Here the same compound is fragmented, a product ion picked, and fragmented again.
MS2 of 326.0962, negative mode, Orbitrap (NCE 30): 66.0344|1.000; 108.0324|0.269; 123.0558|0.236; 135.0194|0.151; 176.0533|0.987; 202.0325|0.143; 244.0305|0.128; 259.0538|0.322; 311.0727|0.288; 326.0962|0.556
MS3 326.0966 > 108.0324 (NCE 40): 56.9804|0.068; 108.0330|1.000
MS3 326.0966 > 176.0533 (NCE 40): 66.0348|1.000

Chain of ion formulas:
C17H16N3O2S- -(C12H12NOS)-> C5H4N2O-
C17H16N3O2S- -(C7H6N2O2)-> C10H10NS-
1. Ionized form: [M-H]-
2. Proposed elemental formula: C17H17N3O2S
3. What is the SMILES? COc1ccc(NC(=O)CC(c2ccsc2)n2cccc2)cn1
